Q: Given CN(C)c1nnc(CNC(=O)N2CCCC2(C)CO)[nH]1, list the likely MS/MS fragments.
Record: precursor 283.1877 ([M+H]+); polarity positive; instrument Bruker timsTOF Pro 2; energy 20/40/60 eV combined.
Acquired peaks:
peak_mz: 283.188, 265.178, 168.088, 142.109, 142.087, 125.083, 116.108, 114.092, 99.081, 98.097, 97.077, 96.082, 86.061, 81.071, 71.061
norm. int.: 276, 72, 682, 372, 282, 999, 771, 100, 109, 70, 22, 44, 36, 89, 115
CCS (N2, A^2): 166.3
